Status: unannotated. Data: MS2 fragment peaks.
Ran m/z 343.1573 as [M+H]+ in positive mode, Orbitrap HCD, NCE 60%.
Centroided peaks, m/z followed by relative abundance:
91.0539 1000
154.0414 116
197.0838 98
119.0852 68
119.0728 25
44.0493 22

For [M+H]+ the neutral molecule weighs 343.1573 - 1.0073 = 342.1500.
5 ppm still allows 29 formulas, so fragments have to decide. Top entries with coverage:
C20H23ClN2O +0.4 ppm, 100%
C19H23N2O2P +0.9 ppm, 100%
C15H20F2N4O3 -0.9 ppm, 100%
C18H19FN4O2 +2.4 ppm, 100%
C18H22N4OS -4.1 ppm, 100%
No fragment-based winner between C20H23ClN2O and C19H23N2O2P; C20H23ClN2O is assigned (+0.4 ppm, RDBE 10).
Formulas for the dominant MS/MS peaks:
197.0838 C10H14ClN2+, loss of C10H10O
154.0414 C8H9ClN+, loss of C12H15NO
119.0852 C9H11+, loss of C11H13ClN2O
91.0539 C7H7+, loss of C13H17ClN2O; benzyl/tropylium
Q: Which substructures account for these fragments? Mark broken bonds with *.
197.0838 *N1CCN(c2cccc(Cl)c2)CC1
119.0852 *C(CC)c1ccccc1
91.0539 *C(*)c1ccccc1
So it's CCC(C(=O)N1CCN(c2cccc(Cl)c2)CC1)c1ccccc1, which fits C20H23ClN2O.
